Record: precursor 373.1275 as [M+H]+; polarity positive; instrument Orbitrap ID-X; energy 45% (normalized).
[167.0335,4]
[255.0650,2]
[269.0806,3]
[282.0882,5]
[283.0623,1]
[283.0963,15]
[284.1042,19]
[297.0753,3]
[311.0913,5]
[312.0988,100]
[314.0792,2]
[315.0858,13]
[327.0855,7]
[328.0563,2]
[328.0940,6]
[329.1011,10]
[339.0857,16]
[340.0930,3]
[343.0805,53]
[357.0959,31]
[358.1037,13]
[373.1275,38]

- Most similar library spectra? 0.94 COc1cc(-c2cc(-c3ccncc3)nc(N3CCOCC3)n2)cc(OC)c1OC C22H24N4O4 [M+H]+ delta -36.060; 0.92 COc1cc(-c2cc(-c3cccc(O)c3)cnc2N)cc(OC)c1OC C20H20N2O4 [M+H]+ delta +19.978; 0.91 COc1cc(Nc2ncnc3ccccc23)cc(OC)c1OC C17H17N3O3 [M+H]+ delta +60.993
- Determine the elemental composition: C20H20O7
- Which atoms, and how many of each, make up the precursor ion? C20H21O7+
- Peak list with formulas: 358.1037 C19H18O7+; 357.0959 C19H17O7+; 343.0805 C18H15O7+; 339.0857 C19H15O6+; 315.0858 C17H15O6+; 312.0988 C18H16O5+; 284.1042 C17H16O4+; 283.0963 C17H15O4+
- In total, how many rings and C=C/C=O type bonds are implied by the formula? 11
- Name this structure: 5,7,3',4',5'-Pentamethoxyflavone
- Structure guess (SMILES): COc1cc(OC)c2c(=O)cc(-c3cc(OC)c(OC)c(OC)c3)oc2c1
- Isolated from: Neoraputia paraensis, Murraya paniculata, Neoraputia magnifica, among others
